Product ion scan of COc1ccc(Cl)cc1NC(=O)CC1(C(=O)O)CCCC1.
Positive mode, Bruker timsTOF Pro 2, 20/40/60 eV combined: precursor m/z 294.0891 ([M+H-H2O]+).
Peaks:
Large (> 30 %): 81.070 [C6H9+] 158.037 [C7H9ClNO+] 168.993 294.089 [C15H17ClNO3+] 266.094 [C14H17ClNO2+] 143.013 [C9H3O2+] | Medium (5–30 %): 79.054 [C6H7+] 93.057 [C6H7N+] 109.065 [C7H9O+] 83.085 [C6H11+] 113.003 184.017
CCS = 169.6
